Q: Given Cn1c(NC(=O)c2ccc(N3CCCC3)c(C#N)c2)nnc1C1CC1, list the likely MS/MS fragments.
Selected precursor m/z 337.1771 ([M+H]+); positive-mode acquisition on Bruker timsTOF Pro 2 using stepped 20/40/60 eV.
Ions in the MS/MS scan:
# intense (30-100%)
199.0876 [C12H11N2O+]
# moderate (5-30%)
337.1780 [C18H21N6O+],157.0403 [C9H5N2O+],171.0923 [C11H11N2+],129.0454 [C8H5N2+]
# faint (0-5%)
144.0815 [C10H10N+],102.0344 [C7H4N+]
